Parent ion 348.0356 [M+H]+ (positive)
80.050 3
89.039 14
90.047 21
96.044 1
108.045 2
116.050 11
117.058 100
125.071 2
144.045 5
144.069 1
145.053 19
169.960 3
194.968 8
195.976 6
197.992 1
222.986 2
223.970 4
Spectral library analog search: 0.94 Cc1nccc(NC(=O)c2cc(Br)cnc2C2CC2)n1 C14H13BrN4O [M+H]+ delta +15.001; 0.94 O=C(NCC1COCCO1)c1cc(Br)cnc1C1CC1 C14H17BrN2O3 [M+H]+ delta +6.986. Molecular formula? C15H14BrN3O2. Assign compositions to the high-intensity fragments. 195.976 C8H7BrN+, 194.968 C8H6BrN+, 145.053 C9H7NO+, 117.058 C8H7N+, 116.050 C8H6N+. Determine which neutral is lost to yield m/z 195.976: C7H8N2O2. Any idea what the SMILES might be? O=C(Nc1nc(C)ccc1O)c1cc(Br)cnc1C1CC1. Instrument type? Bruker timsTOF Pro 2. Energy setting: 60 eV.
